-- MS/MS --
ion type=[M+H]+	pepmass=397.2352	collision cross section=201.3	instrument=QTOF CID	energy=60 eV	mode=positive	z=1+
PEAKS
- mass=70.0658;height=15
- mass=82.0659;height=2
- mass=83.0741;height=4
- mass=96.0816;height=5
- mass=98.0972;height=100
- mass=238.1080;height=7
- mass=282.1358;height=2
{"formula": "C21H28N6O2", "smiles": "CN1CCC(Nc2ccccc2NC(=O)c2ccnc(N3CCOCC3)n2)CC1"}
